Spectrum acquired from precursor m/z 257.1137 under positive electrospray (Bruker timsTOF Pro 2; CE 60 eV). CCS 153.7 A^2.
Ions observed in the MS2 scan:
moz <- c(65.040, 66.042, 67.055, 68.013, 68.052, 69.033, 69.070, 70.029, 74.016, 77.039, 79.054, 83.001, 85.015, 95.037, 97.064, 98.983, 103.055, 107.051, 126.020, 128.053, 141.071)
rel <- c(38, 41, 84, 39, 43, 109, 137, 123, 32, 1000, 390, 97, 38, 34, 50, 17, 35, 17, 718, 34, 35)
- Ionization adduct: [M+H]+
- So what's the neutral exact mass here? 256.1059
- Parent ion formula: C11H17N2O5+
- Precursor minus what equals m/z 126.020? C6H13NO2
- Neutral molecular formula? C11H16N2O5
- Tentative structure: COc1cc(C(=O)NC2(CCO)CCOC2)on1
- Chemical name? N-[3-(2-hydroxyethyl)oxolan-3-yl]-3-methoxy-1,2-oxazole-5-carboxamide
